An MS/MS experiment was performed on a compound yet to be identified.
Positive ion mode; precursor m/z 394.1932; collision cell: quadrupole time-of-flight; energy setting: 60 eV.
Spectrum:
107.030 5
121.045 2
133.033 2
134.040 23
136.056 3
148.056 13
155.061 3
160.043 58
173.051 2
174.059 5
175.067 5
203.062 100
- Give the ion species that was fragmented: [M+H]+
- Neutral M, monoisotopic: 393.1853
- Write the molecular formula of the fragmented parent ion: C23H25FN3O2+
- For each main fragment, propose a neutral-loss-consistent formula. 203.062 C11H8FN2O+, 175.067 C10H8FN2+, 174.059 C10H7FN2+, 160.043 C9H5FN2+
- Formula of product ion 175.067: C10H8FN2+
- Mass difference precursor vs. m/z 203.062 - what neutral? C12H17NO
- Determine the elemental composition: C23H24FN3O2
- rdbe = 13
- Which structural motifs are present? amide, alcohol, benzene ring, piperidine, pyrazole, aryl fluoride
- Translate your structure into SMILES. Cc1cc(C(=O)N2CCC(c3ccccc3)C(CO)C2)nn1-c1ccc(F)cc1
